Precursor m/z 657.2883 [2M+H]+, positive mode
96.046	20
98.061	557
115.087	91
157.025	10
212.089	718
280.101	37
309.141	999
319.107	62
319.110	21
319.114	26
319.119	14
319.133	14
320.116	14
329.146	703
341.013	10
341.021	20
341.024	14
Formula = C16H19F3N2O2
Groups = amide; lactam; benzene ring; trifluoromethyl
Smiles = CC(CC(=O)NC1CC(=O)N(C)C1)c1ccc(C(F)(F)F)cc1
Instrument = Bruker timsTOF Pro 2
Collision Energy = 40 eV
Ccs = 240.6
